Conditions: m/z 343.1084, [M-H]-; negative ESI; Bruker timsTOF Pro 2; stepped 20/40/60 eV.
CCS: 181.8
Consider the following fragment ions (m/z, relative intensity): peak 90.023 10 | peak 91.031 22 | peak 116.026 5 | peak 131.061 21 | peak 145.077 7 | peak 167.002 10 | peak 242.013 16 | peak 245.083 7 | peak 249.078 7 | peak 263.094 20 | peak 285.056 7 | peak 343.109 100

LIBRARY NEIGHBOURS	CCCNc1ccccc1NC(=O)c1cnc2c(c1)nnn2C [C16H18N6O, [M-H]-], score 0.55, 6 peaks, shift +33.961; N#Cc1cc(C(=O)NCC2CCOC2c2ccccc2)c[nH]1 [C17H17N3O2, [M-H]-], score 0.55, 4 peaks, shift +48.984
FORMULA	C16H17ClN6O
SMILES	CC(C)Nc1c(Cl)cccc1NC(=O)c1cnc2c(c1)nnn2C
